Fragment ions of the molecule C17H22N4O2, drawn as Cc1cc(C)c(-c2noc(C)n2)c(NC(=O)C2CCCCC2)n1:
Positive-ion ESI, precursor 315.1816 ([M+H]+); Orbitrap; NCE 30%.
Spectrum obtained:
Low [up to 5%]: 111.0806. Mid [5 to 30%]: 315.1825	163.0982	55.0543. High [over 30%]: 205.1089	83.0856.
